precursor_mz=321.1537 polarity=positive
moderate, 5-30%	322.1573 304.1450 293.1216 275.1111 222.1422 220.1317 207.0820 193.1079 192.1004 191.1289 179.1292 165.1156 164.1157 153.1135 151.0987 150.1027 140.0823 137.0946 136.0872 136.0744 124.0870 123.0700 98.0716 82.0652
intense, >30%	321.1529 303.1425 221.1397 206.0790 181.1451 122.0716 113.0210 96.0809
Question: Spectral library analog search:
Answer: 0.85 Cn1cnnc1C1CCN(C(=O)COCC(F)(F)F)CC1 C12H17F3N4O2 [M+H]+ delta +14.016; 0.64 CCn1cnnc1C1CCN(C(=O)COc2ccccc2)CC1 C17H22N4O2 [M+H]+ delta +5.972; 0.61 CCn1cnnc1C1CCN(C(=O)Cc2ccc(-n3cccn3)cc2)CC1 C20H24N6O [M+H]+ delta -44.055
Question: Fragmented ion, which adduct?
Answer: [M+H]+
Question: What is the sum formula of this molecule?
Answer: C13H19F3N4O2
Question: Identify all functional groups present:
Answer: amide, piperidine, trifluoromethyl
Question: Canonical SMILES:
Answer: CCn1cnnc1C1CCN(C(=O)COCC(F)(F)F)CC1
Question: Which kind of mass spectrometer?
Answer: Bruker timsTOF Pro 2
Question: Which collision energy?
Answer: 40 eV
Question: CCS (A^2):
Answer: 163.7
